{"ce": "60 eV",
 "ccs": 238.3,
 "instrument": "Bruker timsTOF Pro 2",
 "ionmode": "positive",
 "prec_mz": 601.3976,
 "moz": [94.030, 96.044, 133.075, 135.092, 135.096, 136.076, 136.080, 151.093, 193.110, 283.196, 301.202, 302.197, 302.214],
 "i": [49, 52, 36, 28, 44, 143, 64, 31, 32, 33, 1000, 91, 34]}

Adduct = [2M+H]+
Formula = C17H24N4O
Precursor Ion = C34H49N8O2+
Groups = amide; imidazole
Smiles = CC(C)n1cccc1C(=O)N(C)CC1CCc2nccn2C1
